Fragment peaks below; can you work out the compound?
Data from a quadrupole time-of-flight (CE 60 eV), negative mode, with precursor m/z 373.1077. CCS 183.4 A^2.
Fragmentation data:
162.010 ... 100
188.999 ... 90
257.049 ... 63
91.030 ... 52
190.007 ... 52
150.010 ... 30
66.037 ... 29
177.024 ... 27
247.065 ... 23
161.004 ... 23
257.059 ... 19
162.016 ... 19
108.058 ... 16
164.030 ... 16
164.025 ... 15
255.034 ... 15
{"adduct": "[M-H]-", "formula": "C18H19ClN4O3", "smiles": "COC1CC(c2nnc(C)o2)N(C(=O)Cc2c[nH]c3cc(Cl)ccc23)C1"}
